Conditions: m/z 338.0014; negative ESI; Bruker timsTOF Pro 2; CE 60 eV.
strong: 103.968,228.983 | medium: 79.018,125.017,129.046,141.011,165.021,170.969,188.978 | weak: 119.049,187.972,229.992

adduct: [M-H]-
formula: C13H10ClN3O4S
smiles: Cc1c(Cl)cccc1S(=O)(=O)Nc1nnc(-c2ccco2)o1
